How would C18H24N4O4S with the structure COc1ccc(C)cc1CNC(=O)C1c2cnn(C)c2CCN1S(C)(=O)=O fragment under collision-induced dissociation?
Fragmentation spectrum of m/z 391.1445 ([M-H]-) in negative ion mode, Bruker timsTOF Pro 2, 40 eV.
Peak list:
MAJOR: 78.986
MODERATE: 63.962 / 93.996 / 94.001 / 132.058
MINOR: 286.156
CCS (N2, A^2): 197.2
